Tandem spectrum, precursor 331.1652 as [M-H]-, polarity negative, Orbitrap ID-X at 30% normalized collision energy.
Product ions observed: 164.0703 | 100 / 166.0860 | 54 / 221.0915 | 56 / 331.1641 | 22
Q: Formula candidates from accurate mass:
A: C19H25FN2S (+0.7 ppm), C18H27ClF2O (+1.9 ppm), C18H24N2O4 (-3.4 ppm), C16H23F3N2O2 (+4.0 ppm); 18 CHNOPSFCl formulas within 5 ppm
Q: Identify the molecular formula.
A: C18H24N2O4
Q: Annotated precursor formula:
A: C18H23N2O4-
Q: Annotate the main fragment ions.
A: 221.0915 C11H13N2O3-; 166.0860 C9H12NO2-; 164.0703 C9H10NO2-
Q: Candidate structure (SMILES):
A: COC(=O)c1ccc(NC(=O)CNC(=O)C2CCCCC2)c(C)c1
